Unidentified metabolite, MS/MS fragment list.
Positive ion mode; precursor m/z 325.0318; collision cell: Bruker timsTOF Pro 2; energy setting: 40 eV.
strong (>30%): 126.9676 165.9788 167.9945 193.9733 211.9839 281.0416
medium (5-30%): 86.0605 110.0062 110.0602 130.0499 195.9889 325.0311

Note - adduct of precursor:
[M+H]+
What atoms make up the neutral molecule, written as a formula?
C13H12N2O4S2
2D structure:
O=C(O)C1COCCN1C(=O)c1cnc(-c2cccs2)s1
